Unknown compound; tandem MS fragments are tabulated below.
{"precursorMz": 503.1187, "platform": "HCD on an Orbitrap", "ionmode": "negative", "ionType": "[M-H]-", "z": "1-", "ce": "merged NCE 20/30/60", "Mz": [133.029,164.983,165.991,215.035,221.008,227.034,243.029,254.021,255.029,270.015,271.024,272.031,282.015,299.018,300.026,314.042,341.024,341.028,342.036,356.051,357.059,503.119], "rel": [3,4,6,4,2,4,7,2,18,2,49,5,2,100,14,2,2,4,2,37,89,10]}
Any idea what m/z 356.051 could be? C18H12O8-
Can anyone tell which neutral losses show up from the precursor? C6H10O4 (an anhydro-deoxyhexose) to 357.059
Deduce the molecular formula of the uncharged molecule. C24H24O12
Which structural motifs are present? ester; phenol; alcohol; methoxy; glycoside; benzene ring
Which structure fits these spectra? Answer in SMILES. O(C(C)=O)c1c(OC)cc(O)c2c(=O)c(OC3OC(C)C(O)C(O)C3O)c(-c3ccc(O)cc3)oc12
